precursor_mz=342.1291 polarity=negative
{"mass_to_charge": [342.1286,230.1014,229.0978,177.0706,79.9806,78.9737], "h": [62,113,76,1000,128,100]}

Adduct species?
[M-H]-
Provide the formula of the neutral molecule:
C15H22FN3O3S
Report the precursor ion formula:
C15H21FN3O3S-
Compound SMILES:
N1(C(=O)NCCc2cccc(F)c2)CCC(CS(N)(=O)=O)CC1
MS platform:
Bruker timsTOF Pro 2
Which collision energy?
20/40/60 eV combined
CCS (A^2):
186.3
